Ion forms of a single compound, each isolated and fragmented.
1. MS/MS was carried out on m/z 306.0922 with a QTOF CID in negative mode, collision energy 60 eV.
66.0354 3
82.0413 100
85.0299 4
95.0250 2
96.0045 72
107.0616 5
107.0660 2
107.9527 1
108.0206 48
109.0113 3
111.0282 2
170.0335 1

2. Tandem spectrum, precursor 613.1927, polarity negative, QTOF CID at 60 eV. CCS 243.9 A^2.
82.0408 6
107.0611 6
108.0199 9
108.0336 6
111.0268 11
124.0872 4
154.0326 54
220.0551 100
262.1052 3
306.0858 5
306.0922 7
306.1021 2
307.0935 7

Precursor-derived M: 307.0995 from 306.0922 as [M-H]-, 307.1000 from 613.1927 as [2M-H]-.
Formula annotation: C14H17N3O3S. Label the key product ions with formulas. from the [2M-H]- precursor, 220.0551 C10H10N3OS-, 154.0326 C7H8NOS-, 111.0268 C6H7S-, 108.0199 C4H2N3O-, 107.0611 C6H7N2-. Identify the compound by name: 2-methyl-2-{3-[2-(thiophen-2-yl)propanamido]-1H-pyrazol-1-yl}propanoic acid. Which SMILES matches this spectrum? CC(C(=O)Nc1ccn(C(C)(C)C(=O)O)n1)c1cccs1.
